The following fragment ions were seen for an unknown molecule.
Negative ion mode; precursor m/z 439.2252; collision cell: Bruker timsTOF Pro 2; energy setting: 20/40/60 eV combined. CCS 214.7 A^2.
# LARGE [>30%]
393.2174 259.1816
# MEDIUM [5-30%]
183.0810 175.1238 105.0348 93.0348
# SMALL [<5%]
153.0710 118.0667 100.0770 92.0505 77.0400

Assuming [M+HCOO]-, what neutral mass results? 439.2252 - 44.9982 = 394.2270 Da.
Taking C24H30N2O3 from the 55 candidates at 10 ppm (+3.4 ppm error, RDBE 11).
Assigned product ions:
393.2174 C24H29N2O3-, loss of formic acid from the adduct (CH2O2)
259.1816 C16H23N2O-, loss of C9H8O4
183.0810 C13H11O-, loss of C12H20N2O4
175.1238 C11H15N2-, loss of C14H16O5
118.0667 C8H8N-, loss of C17H23NO5
105.0348 C7H5O-, loss of C18H26N2O4
100.0770 C5H10NO-, loss of C20H21NO4
93.0348 C6H5O-, loss of C19H26N2O4
77.0400 C6H5-, loss of C19H26N2O5
Fragment-to-structure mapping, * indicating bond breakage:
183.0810 *C(Oc1ccccc1)c1ccccc1
100.0770 *N(*)C(=O)CC(C)C
93.0348 *Oc1ccccc1
Result: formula C24H30N2O3, SMILES CC(C)CC(=O)N1CCC(NC(=O)C(Oc2ccccc2)c2ccccc2)CC1
